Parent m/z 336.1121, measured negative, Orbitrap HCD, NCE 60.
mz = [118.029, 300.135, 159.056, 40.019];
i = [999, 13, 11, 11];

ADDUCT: [M+Cl]-
CANDIDATE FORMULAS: C16H19N3O3 (+0.2 ppm), C14H21F2N3S (+0.9 ppm), C13H23ClF3NO (+2.2 ppm), C11H20ClN7O (+3.0 ppm), C10H20N7O2P (+3.6 ppm); 14 CHNOPSFCl formulas within 5 ppm
FORMULA: C16H19N3O3
SMILES: CC1(C)CC(NC(=O)c2cc(-c3ccccc3O)n[nH]2)CO1
